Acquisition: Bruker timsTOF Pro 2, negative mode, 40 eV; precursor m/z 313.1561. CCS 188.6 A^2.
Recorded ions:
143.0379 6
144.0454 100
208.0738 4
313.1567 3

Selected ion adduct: [M-H]-. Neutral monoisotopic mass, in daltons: 314.1630. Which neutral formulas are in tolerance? C9H24FN6O3P (+0.7 ppm), C18H22N2O3 (+1.1 ppm), C13H23ClN6O (+3.8 ppm), C17H27ClO3 (-4.8 ppm); 36 CHNOPSFCl formulas within 10 ppm. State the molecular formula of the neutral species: C18H22N2O3. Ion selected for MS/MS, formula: C18H21N2O3-. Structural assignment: COC1(CNC(=O)c2c[nH]c(=O)c3ccccc23)CCCCC1.
